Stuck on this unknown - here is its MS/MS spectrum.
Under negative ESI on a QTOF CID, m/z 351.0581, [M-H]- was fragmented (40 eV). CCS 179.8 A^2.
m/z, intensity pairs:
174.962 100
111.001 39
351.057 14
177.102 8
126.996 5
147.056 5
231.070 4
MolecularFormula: C16H17ClN2O3S
Which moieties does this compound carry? amide; aniline nitrogen; sulfonamide; benzene ring; aryl chloride
Compound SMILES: Clc1cccc(S(=O)(=O)Nc2cccc(NC(=O)CC)c2C)c1
